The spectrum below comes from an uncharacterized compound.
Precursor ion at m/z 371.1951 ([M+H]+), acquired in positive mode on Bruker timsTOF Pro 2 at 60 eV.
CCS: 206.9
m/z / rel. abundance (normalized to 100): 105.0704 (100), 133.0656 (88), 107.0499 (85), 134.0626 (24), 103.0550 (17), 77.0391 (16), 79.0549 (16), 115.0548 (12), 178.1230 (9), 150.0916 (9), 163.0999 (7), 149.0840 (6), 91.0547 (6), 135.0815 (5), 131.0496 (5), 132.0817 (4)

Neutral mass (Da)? 370.1868. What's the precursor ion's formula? C19H26F3N2O2+. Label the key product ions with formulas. 178.1230 C11H16NO+, 150.0916 C9H12NO+, 149.0840 C9H11NO+, 131.0496 C9H7O+, 105.0704 C8H9+, 91.0547 C7H7+, 77.0391 C6H5+. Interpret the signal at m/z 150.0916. C9H12NO+. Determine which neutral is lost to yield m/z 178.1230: C8H10F3NO. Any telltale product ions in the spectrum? 91.0547 = benzyl/tropylium, 77.0391 = phenyl. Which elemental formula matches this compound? C19H25F3N2O2. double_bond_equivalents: 7. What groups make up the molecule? urea; benzene ring; trifluoromethyl. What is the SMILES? CCOc1ccc(C2CC2NC(=O)NC2CCC(C(F)(F)F)CC2)cc1.
